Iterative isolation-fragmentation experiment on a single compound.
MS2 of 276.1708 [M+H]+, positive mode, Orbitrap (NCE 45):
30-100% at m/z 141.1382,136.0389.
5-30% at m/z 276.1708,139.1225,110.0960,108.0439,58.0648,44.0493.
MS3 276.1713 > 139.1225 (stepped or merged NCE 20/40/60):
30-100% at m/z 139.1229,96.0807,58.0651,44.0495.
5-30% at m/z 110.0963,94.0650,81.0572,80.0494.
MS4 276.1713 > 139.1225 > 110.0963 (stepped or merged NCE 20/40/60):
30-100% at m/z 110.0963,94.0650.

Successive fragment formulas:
C15H22N3O2+ -(C7H7NO2)-> C8H15N2+ -(CH3N)-> C7H12N+
Formula: C15H21N3O2
Smiles: CN1CC2CN(C(=O)Cc3cncc(O)c3)CC2(C)C1
